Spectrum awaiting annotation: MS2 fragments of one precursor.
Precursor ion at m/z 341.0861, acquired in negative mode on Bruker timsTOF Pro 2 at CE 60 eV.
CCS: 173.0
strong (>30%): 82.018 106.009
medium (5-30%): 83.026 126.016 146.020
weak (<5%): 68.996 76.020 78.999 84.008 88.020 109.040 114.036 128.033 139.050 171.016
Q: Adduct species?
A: [M-H]-
Q: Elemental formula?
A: C14H13F3N4O3
Q: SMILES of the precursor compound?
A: O=C(NC1COCC1Oc1cn[nH]c1)c1ccc(C(F)(F)F)cn1
